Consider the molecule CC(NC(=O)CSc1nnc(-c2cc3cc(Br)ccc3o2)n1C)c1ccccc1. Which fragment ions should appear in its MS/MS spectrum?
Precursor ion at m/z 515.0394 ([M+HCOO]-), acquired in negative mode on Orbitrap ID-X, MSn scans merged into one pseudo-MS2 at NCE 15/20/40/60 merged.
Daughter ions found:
30-100% at m/z 307.9482, 192.0474, 275.9762.
5-30% at m/z 55.0297, 78.9185 [Br-], 469.0314, 57.9753 [CNS-], 44.9976, 41.9982 [CNO-], 72.9750 [C2HOS-], 291.9711, 60.9751, 321.9635, 118.0658 [C8H8N-], 194.9442 [C8H4BrO-], 264.9188, 40.0190 [C2H2N-], 146.0605 [C9H8NO-].
0-5% at m/z 292.9247.
